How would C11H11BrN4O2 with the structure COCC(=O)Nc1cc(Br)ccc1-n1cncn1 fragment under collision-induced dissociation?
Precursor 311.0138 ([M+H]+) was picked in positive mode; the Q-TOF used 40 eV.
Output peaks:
30-100% at m/z 182.0590.
5-30% at m/z 118.0531,127.0422,145.0641,154.0530,172.0745,196.9710,206.9560,223.9820,250.9926,260.9774.
Collision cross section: 162.7
